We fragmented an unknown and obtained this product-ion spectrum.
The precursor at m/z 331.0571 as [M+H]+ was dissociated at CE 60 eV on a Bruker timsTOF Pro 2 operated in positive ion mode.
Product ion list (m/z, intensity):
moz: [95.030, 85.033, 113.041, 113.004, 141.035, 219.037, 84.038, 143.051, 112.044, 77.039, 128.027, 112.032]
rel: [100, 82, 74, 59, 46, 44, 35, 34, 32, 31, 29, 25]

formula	C13H12F2N2O4S
rdbe	8
smiles	COc1cc(F)c(S(=O)(=O)Nc2ccc(F)cn2)cc1OC
